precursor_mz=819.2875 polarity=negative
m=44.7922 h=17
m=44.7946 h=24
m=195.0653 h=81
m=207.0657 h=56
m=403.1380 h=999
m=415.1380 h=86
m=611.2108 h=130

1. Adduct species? [M-H]-
2. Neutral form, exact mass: 820.2942
3. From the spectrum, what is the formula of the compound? C43H48O16
4. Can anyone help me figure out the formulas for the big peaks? 611.2108 C32H35O12-, 415.1380 C22H23O8-, 403.1380 C21H23O8-, 207.0657 C11H11O4-, 195.0653 C10H11O4-
5. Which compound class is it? Diphenylmethanes
6. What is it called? Dryocrassin ABBA
7. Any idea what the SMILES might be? CCCC(=O)c1c(O)c(CC2=C(O)C(C)(C)C(=O)C(C(C)=O)=C2O)c(O)c(Cc2c(O)c(CC3=C(O)C(C)(C)C(=O)C(C(C)=O)=C3O)c(O)c(C(=O)CCC)c2O)c1O
8. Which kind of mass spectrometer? Orbitrap ID-X
9. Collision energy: 20% (normalized)
